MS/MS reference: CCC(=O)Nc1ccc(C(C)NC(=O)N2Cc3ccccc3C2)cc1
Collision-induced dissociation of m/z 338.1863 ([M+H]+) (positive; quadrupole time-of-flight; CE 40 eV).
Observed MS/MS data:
faint (<5%) at m/z 103.0551 118.0659 121.0655.
moderate (5-30%) at m/z 146.0605 176.1076.
intense (>30%) at m/z 120.0814.
Collision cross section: 192.2
